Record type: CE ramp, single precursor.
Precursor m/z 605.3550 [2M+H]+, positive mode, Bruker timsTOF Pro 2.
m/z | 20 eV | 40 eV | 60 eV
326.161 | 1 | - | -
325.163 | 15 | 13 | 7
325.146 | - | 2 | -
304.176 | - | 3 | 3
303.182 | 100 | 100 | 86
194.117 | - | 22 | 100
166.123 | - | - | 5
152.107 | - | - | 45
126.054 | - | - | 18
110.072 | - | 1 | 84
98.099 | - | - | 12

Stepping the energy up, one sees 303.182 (C16H23N4O2+) lose its lead to 194.117 (C11H16NO2+).
Q: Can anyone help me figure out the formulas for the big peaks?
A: 303.182 C16H23N4O2+; 194.117 C11H16NO2+; 152.107 C9H14NO+; 126.054 C6H8NO2+; 110.072 C5H8N3+
Q: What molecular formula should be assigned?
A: C16H22N4O2
Q: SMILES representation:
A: Cn1cc(N2CC(C(=O)N3CC(C4CC4)C3)CCC2=O)cn1
